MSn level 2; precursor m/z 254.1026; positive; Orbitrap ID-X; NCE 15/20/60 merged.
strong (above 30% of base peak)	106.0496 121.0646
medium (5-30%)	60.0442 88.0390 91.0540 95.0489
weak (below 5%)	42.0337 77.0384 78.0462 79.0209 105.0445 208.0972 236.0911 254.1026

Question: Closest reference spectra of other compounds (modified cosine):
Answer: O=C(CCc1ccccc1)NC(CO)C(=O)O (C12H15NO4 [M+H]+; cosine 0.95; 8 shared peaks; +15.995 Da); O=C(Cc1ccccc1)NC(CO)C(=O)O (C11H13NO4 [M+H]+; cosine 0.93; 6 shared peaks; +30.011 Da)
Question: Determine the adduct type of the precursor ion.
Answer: [M+H]+
Question: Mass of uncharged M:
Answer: 253.0950
Question: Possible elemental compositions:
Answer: C8H11F4N5 (+1.0 ppm), C12H15NO5 (+1.2 ppm), C7H16ClN5O3 (+4.6 ppm); 7 CHNOPSFCl formulas within 5 ppm
Question: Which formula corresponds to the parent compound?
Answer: C12H15NO5
Question: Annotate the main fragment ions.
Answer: 121.0646 C8H9O+, 106.0496 C3H8NO3+, 60.0442 C2H6NO+
Question: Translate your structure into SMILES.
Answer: COc1ccc(CC(=O)NC(CO)C(=O)O)cc1
